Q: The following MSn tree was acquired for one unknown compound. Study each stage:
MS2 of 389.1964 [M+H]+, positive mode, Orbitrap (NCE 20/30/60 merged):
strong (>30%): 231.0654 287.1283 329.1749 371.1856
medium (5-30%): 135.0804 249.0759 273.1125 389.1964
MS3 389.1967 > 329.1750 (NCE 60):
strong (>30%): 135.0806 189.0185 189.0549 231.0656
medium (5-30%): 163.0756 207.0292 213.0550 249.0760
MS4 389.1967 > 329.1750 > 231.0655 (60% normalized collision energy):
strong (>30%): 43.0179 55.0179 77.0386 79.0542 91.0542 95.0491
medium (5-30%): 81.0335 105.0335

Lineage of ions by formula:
C22H29O6+ -(C2H4O2)-> C20H25O4+ -(C7H14)-> C13H11O4+
Q: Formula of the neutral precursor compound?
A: C22H28O6
Q: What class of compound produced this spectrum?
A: 1-benzopyrans
Q: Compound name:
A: Calolongic acid
Q: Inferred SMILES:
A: CCCC(CC(=O)O)c1c(O)c2c(c3c1OC(C)(C)C=C3)OC(C)C(C)C2=O
Q: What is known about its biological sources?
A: Calophyllum recedens, Calophyllum pinetorum and others
